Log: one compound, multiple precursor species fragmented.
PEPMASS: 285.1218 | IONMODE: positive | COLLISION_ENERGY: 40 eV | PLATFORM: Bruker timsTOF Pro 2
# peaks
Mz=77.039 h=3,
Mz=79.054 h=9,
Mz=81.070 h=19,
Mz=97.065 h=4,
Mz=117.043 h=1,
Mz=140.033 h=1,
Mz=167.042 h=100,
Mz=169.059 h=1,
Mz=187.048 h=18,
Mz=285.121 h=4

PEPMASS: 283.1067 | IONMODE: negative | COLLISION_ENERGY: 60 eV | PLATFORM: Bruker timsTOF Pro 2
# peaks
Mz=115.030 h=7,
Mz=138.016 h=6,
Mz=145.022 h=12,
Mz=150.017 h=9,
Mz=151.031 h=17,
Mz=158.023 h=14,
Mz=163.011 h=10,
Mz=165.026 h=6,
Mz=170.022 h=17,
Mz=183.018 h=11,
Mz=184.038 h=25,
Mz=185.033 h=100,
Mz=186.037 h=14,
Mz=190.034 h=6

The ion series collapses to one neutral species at 284.1145 from 285.1218 as [M+H]+; 284.1140 from 283.1067 as [M-H]-.
1. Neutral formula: C14H15F3N2O
2. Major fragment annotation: from the [M+H]+ precursor, 187.048 C8H6F3N2+, 97.065 C6H9O+, 81.070 C6H9+, 79.054 C6H7+, 77.039 C6H5+
3. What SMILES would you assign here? N#Cc1ccc(NC2CCC(O)CC2)cc1C(F)(F)F
